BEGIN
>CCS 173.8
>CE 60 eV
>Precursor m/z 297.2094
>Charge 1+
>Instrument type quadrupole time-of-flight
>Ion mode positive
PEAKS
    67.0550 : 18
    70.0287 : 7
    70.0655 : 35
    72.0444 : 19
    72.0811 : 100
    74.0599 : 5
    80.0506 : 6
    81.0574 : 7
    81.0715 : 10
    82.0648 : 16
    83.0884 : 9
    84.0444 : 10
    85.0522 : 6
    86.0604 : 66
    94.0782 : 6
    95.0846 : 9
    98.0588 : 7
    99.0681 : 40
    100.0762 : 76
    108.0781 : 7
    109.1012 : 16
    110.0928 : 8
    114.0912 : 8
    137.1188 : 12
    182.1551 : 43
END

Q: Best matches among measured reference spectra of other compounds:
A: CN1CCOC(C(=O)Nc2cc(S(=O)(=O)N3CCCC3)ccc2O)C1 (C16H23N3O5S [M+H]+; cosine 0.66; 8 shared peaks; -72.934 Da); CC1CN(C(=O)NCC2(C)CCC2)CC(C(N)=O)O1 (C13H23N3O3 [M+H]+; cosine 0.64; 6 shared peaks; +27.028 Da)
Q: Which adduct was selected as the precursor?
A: [M+H]+
Q: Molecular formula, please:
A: C15H25FN4O
Q: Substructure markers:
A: 100.0762 = methylene-morpholinium
Q: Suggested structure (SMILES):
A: FCCn1ncnc1CN1CCOC(C2CCCCC2)C1
